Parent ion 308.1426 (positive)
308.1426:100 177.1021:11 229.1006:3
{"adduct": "[M+H]+", "formula": "C15H21N3O2S", "fragments": "177.1021 C10H13N2O+", "groups": "amide, tertiary amine, thioether, pyridine, morpholine", "smiles": "O=C(C1CN(Cc2ccncc2)CCO1)N1CCSCC1", "instrument": "Orbitrap ID-X", "collision_energy": "NCE 20"}
